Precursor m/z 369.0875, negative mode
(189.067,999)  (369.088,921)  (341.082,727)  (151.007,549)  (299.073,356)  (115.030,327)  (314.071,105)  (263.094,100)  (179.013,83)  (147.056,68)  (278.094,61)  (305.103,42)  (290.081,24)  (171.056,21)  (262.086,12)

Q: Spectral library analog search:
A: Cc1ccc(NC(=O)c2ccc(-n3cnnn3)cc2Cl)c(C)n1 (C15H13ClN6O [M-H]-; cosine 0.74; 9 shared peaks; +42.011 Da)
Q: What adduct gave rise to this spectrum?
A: [M-H]-
Q: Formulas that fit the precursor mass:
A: C17H15ClN6O2 (+0.7 ppm), C15H19F4O4P (-2.5 ppm), C15H14ClF3N6 (+7.3 ppm), C14H23FO6S2 (+7.5 ppm), C14H25Cl2N2O3P (-8.7 ppm); 142 CHNOPSFCl formulas within 10 ppm
Q: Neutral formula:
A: C17H15ClN6O2
Q: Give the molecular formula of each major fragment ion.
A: 263.094 C15H11N4O-, 189.067 C10H9N2O2-, 179.013 C7H4ClN4-, 147.056 C8H7N2O-
Q: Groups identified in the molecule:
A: amide; benzene ring; aryl chloride
Q: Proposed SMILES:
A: CC(=O)Nc1cc(NC(=O)c2ccc(-n3cnnn3)cc2Cl)ccc1C
Q: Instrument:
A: Bruker timsTOF Pro 2
Q: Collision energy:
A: 20 eV
Q: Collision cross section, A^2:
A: 193.4
